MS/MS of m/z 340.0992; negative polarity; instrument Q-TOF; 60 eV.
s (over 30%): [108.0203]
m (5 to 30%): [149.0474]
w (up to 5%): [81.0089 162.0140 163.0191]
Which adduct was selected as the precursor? [M-H]-
So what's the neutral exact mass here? 341.1059
Suggest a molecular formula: C15H15N7OS
Fragment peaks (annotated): 149.0474 C6H5N4O-
Proposed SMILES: c12nnc(CCNc3ncnc4sc(CC)cc34)n1cc[nH]c2=O
